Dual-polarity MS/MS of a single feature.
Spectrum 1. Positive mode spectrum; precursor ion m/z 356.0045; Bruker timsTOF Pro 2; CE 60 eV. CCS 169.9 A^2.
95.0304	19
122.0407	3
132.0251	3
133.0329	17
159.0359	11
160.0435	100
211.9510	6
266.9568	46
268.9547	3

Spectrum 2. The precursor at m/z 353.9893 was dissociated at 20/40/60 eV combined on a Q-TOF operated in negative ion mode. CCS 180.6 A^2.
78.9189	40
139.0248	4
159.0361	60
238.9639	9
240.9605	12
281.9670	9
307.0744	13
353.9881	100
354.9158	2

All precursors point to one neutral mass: 354.9972 from 356.0045 as [M+H]+; 354.9966 from 353.9893 as [M-H]-.
Formula	C13H11BrFN3O3
Fragments	from the [M-H]- precursor, 281.9670 C13H5BrN3-; 238.9639 C9H5BrFN2-; 159.0361 C9H4FN2-; 78.9189 Br-
Smiles	O=C(O)CCNC(=O)c1nn(-c2ccc(F)cc2)cc1Br
